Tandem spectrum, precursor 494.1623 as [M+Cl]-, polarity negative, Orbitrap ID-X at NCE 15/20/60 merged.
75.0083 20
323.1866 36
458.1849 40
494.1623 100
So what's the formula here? C22H29N5O4S
Main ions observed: 458.1849 C22H28N5O4S-, 323.1866 C19H23N4O-
Neutral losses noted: ClH (hydrogen chloride) to 458.1849
What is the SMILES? CCNC(=O)Nc1ccc(-c2nc(N3CCOCC3C)c3c(n2)C(C)(C)S(=O)(=O)C3)cc1
